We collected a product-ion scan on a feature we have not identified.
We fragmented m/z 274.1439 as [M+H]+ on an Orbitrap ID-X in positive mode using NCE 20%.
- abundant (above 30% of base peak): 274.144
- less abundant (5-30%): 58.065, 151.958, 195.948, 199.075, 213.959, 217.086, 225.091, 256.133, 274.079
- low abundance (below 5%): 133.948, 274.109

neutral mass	273.1365
precursor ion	C16H20NO3+
fragments	256.133 C16H18NO2+; 225.091 C15H13O2+; 217.086 C13H13O3+; 199.075 C13H11O2+; 58.065 C3H8N+
neutral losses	H2O (water) to 256.133
formula	C16H19NO3
rdbe	8
class	Alkaloids and derivatives > Amaryllidaceae alkaloids
np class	Alkaloids / Tyrosine alkaloids
groups	phenol; alcohol; tertiary amine; benzene ring
name	Sanguinine
smiles	CN1CCC23C=CC(O)CC2Oc2c(O)ccc(c23)C1
reported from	Lycoris sanguinea, Lycoris squamigera and others
